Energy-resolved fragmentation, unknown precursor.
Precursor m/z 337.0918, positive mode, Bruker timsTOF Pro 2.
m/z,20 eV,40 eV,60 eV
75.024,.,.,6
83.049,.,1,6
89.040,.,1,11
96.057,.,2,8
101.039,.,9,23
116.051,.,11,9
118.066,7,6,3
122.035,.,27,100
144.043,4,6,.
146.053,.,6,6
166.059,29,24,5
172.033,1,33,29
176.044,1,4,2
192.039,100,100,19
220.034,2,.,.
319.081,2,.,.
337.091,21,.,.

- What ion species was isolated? [M+H]+
- Assigned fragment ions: 192.039 C6H5F3N3O+; 166.059 C5H7F3N3+
- Empirical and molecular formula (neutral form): C15H11F3N4O2
- Inferred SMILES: C#Cc1cccc(NC(=O)C(=O)Nc2ccn(CC(F)(F)F)n2)c1
